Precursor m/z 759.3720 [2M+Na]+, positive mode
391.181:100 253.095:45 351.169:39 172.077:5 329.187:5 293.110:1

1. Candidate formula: C19H26F2N2O3
2. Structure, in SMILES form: O=C(CC1(O)CCCCC1)NC1CCN(c2ccccc2OC(F)F)C1
3. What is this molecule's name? N-{1-[2-(difluoromethoxy)phenyl]pyrrolidin-3-yl}-2-(1-hydroxycyclohexyl)acetamide
4. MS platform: Bruker timsTOF Pro 2
5. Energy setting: 60 eV
6. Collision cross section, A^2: 267.6
